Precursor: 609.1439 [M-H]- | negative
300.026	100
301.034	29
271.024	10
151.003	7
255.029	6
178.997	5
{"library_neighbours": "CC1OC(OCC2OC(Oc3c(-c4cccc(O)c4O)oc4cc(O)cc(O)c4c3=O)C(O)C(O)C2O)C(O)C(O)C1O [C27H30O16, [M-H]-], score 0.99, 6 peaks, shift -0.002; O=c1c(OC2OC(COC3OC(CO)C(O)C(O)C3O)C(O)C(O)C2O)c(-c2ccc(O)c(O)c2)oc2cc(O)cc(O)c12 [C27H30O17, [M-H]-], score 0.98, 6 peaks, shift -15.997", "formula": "C27H30O16", "fragments": "301.034 C15H9O7-; 300.026 C15H8O7-; 271.024 C14H7O6-; 255.029 C14H7O5-; 151.003 C7H3O4-", "class": "Phenylpropanoids and polyketides > Flavonoids > Flavonoid glycosides", "np_class": "Shikimates and Phenylpropanoids / Flavonoids", "groups": "phenol, alcohol, glycoside, benzene ring", "smiles": "CC1OC(OCC2OC(Oc3c(-c4ccc(O)c(O)c4)oc4cc(O)cc(O)c4c3=O)C(O)C(O)C2O)C(O)C(O)C1O", "name": "RUTIN", "instrument": "Orbitrap ID-X", "collision_energy": "NCE 45"}
